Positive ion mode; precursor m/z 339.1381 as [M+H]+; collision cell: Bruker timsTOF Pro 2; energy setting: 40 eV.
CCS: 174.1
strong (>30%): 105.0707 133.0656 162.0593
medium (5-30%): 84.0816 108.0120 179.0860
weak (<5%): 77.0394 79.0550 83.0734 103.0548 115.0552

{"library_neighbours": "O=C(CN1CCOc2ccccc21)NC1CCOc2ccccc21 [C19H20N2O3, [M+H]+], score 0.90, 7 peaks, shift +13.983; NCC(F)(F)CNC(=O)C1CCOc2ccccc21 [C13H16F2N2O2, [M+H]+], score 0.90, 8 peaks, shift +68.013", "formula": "C16H22N2O4S", "precursor_ion": "C16H23N2O4S+", "smiles": "CS(=O)(=O)N1CCC(NC(=O)C2COc3ccccc3C2)CC1", "name": "N-(1-methanesulfonylpiperidin-4-yl)-3,4-dihydro-2H-1-benzopyran-3-carboxamide"}
